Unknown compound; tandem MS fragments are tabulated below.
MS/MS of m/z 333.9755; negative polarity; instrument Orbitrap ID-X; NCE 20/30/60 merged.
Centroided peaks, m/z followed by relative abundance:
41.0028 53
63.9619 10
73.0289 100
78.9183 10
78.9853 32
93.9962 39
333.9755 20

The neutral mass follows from [M-H]- as 333.9755 + 1.0073 = 334.9828 Da.
The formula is C11H14BrNO4S (+0.3 ppm, RDBE 5).
Interpretation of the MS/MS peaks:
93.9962 CH4NO2S-, loss of C10H9BrO2
78.9853 CH3O2S-, loss of C10H10BrNO2
78.9183 Br-, loss of C11H13NO4S; bromide
73.0289 C3H5O2-, loss of C8H8BrNO2S
63.9619 O2S-, loss of C11H13BrNO2
41.0028 C2HO-, loss of C9H12BrNO3S
Which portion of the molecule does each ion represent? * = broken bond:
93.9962 *NS(C)(=O)=O
78.9853 *S(C)(=O)=O
73.0289 *CC(=O)OC
Taken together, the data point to COC(=O)CC(NS(C)(=O)=O)c1ccc(Br)cc1 (C11H14BrNO4S).
